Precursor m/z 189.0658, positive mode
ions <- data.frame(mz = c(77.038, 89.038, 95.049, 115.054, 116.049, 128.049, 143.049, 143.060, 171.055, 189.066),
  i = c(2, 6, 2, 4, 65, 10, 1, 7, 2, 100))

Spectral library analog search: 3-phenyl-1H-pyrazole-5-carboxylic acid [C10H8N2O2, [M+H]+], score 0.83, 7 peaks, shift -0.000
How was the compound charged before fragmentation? [M+H]+
Possible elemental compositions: C10H8N2O2 (-0.3 ppm), C7H12ClF3 (+3.0 ppm), C5H9ClN6 (+4.3 ppm)
Formula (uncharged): C10H8N2O2
Which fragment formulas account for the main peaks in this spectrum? 143.060 C9H7N2+, 128.049 C9H6N+
Inferred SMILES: O=C(O)c1cnc(-c2ccccc2)[nH]1
Which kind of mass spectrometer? Orbitrap ID-X
Collision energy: stepped or merged NCE 20/60
